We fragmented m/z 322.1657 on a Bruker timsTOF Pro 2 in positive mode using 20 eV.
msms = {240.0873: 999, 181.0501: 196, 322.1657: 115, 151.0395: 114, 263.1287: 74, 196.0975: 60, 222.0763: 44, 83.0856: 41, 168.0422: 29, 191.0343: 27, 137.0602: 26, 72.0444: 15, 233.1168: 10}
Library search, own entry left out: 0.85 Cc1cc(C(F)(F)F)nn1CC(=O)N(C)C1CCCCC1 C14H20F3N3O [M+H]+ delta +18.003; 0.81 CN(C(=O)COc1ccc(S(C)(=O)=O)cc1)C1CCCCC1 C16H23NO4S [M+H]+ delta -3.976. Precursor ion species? [M+H]+. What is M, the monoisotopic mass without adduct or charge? 321.1576. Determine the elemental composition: C17H23NO5. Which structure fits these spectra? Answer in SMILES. CNC(=O)COc1ccc(C(=O)OC2CCCCC2)cc1OC.
